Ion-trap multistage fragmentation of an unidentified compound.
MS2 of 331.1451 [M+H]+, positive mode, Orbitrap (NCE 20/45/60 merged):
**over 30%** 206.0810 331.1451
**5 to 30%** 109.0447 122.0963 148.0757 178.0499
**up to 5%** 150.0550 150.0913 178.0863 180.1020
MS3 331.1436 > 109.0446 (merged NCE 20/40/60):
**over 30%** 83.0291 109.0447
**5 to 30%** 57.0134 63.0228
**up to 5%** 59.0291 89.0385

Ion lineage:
C18H20FN2O3+ -(C11H14N2O3)-> C7H6F+
Question: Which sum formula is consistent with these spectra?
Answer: C18H19FN2O3
Question: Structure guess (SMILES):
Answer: COc1cc(=O)n2c(c1C(=O)NCc1ccc(F)cc1)CCCC2
